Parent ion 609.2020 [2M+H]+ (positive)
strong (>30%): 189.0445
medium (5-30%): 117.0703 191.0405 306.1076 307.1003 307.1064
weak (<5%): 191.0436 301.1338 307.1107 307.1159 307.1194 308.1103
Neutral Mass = 304.0979
Formula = C16H17ClN2O2
Fragments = 117.0703 C9H9+
Smiles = c1ccc2c(c1)CCC2N(C)C(=O)Cc1c(C)noc1Cl
Instrument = Bruker timsTOF Pro 2
Collision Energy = 20 eV
